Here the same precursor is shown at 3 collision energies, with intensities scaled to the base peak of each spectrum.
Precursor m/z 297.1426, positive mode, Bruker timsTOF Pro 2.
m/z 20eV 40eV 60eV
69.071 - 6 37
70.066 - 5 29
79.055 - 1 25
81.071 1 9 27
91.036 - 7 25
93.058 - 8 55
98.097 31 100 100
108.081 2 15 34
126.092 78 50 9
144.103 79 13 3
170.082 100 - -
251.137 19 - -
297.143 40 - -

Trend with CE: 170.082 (C8H12NO3+) dominant early, 98.097 (C6H12N+) dominant late.
The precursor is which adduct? [M+H]+
Top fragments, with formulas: 251.137 C11H18F3N2O+, 170.082 C8H12NO3+, 144.103 C7H14NO2+, 126.092 C7H12NO+, 108.081 C7H10N+, 98.097 C6H12N+, 91.036 C4H5F2+, 81.071 C6H9+
State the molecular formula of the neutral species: C12H19F3N2O3
What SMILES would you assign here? CCC(NC(=O)N1CCC(C(=O)O)C(C)C1)C(F)(F)F
